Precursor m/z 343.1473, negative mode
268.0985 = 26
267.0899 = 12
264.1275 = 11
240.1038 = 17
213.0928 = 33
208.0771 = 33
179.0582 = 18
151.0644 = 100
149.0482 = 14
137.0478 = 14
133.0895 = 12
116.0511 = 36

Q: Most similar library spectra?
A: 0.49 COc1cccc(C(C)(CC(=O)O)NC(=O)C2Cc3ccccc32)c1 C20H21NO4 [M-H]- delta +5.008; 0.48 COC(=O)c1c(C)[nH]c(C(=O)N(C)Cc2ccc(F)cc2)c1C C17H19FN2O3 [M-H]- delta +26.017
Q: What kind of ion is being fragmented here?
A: [M-H]-
Q: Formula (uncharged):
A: C19H21FN2O3
Q: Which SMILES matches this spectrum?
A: COC(=O)c1c(C)[nH]c(C(=O)N(Cc2ccccc2F)C2CC2)c1C
Q: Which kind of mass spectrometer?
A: Bruker timsTOF Pro 2
Q: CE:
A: 40 eV
Q: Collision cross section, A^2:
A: 184.7
